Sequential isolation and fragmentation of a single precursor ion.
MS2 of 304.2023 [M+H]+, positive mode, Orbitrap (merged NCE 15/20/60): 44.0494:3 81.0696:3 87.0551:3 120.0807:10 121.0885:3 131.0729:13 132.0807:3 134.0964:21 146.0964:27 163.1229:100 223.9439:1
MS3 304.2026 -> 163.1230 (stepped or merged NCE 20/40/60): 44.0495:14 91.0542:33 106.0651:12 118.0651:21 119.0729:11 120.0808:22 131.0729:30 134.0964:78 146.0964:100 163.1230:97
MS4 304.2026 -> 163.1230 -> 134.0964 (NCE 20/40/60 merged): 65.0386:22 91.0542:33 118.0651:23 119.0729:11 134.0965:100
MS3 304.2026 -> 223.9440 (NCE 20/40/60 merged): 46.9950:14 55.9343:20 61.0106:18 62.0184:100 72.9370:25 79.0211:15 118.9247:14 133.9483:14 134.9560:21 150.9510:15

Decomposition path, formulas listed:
C17H26N3O2+ -(C7H11NO2)-> C10H15N2+ -(CH3N)-> C9H12N+
{"formula": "C17H25N3O2", "smiles": "CN1CCN(C(=O)NC2CCC(O)CC2)Cc2ccccc21"}
